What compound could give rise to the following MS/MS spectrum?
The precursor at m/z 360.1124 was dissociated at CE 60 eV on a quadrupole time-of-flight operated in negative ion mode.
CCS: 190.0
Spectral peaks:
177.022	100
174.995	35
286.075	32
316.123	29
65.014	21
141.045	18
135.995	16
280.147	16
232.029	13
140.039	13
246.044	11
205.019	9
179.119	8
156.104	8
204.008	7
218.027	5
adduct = [M-H]-
formula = C18H20ClN3O3
smiles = O=C(O)CCC1CCCN(C(=O)c2cc(-c3ccc(Cl)cc3)[nH]n2)C1
